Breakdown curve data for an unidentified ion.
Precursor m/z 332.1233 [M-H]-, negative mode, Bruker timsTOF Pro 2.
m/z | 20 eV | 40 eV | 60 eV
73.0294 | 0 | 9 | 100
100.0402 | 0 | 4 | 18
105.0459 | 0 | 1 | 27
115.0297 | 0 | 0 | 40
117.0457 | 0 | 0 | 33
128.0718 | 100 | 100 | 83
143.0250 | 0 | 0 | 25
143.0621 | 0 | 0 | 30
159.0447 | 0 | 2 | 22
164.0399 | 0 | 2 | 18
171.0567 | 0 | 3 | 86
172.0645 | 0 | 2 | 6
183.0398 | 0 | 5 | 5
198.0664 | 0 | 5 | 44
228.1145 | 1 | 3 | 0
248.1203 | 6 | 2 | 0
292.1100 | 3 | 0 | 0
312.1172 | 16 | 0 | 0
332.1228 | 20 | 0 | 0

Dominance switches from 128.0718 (C6H10NO2-) to 73.0294 (C3H5O2-) across the collision energy range.
- Major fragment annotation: 312.1172 C14H16F2N3O3-; 171.0567 C10H7N2O-; 128.0718 C6H10NO2-; 117.0457 C7H5N2-; 115.0297 C7H3N2-; 105.0459 C6H5N2-; 100.0402 C4H6NO2-; 73.0294 C3H5O2-
- What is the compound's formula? C14H18F3N3O3
- Deduced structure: CC(C(=O)O)N(C(=O)CC(c1nccn1C)C(F)(F)F)C1CC1
- What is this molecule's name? 2-[N-cyclopropyl-4,4,4-trifluoro-3-(1-methyl-1H-imidazol-2-yl)butanamido]propanoic acid
